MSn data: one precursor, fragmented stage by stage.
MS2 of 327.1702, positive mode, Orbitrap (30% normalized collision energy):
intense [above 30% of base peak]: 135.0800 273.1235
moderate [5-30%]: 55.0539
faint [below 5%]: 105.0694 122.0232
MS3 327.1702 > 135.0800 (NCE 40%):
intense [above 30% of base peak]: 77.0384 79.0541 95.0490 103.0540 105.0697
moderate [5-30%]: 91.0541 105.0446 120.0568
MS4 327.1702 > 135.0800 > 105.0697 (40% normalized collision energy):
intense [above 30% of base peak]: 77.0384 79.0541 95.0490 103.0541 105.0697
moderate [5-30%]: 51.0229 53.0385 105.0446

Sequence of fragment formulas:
C19H23N2O3+ -(C10H12N2O2)-> C9H11O+ -(CH2O)-> C8H9+
- Adduct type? [M+H]+
- Deduce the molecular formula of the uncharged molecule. C19H22N2O3
- Please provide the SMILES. COc1ccccc1CCNC(=O)c1ccnc(OCC2CC2)c1
- Exam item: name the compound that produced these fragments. 2-(cyclopropylmethoxy)-N-[2-(2-methoxyphenyl)ethyl]pyridine-4-carboxamide
